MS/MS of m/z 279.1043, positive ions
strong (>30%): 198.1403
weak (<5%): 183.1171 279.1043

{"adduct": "[M+H]+", "candidate_formulas": "C13H20F2S2 (-1.5 ppm), C15H18O3S (-2.3 ppm), C9H17F3O6 (-2.5 ppm), C13H12F2N4O (-3.2 ppm); 13 CHNOPSFCl formulas within 5 ppm", "formula": "C15H18O3S", "class": "Sesquiterpenoids", "smiles": "Cc1cc(S(=O)(=O)O)c2c(C)ccc(C(C)C)cc1-2", "name": "Gualenic acid", "instrument": "Orbitrap ID-X", "collision_energy": "20% (normalized)"}
